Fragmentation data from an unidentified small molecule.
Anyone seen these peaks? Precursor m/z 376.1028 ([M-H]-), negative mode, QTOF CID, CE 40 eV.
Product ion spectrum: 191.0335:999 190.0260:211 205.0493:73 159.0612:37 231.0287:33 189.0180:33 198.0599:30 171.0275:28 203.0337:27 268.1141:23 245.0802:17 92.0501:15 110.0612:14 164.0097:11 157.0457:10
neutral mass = 377.1097
formula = C19H20FNO4S
rdbe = 10
smiles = s1c(C(=O)N(CC(=O)O)C2CCOCC2)cc(-c2ccc(F)cc2)c1C
